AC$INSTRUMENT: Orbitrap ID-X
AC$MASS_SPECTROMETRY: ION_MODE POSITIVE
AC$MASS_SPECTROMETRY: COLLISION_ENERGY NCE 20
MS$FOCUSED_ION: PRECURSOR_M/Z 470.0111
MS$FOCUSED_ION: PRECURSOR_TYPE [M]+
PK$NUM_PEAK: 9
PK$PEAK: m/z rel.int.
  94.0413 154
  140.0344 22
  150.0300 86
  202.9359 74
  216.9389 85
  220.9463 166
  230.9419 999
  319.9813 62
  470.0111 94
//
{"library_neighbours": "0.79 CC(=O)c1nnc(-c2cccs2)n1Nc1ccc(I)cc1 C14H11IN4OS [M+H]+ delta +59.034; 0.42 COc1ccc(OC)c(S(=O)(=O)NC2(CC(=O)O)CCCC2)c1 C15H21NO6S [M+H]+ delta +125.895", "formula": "C19H13IN5O2+", "smiles": "O=[N+]([O-])c1ccc(-[n+]2nc(-c3ccccc3)nn2-c2ccc(I)cc2)cc1", "name": "Iodonitrotetrazolium"}
